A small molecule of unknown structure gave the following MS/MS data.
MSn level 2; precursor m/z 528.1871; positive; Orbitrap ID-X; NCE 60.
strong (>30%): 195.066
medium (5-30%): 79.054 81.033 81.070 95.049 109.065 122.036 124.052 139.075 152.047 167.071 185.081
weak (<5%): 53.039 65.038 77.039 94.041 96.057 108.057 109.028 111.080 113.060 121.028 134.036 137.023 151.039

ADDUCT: [M+H]+
FORMULA: C27H29NO10
SMILES: COc1cc(C(=O)OCc2cccc(COC(=O)c3cc(OC)c(OC)c(OC)c3)n2)cc(OC)c1OC
NAME: Pirozadil
